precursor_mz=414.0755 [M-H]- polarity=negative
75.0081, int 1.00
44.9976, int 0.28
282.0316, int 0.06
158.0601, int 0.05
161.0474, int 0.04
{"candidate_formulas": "C19H18Cl2F3N3 (-0.5 ppm), C21H18ClNO6 (+1.2 ppm), C25H12F3NO2 (+1.8 ppm), C18H15FN5O4P (-4.3 ppm); 116 CHNOPSFCl formulas within 5 ppm", "formula": "C21H18ClNO6", "fragments": "282.0316 C16H9ClNO2-; 75.0081 C2H3O3-; 44.9976 CHO2-", "class": "Indoles and derivatives / Benzoylindoles", "name": "acemetacin", "smiles": "Clc1ccc(C(=O)n2c(C)c(CC(=O)OCC(=O)O)c3cc(OC)ccc32)cc1", "instrument": "Orbitrap ID-X", "collision_energy": "NCE 60"}
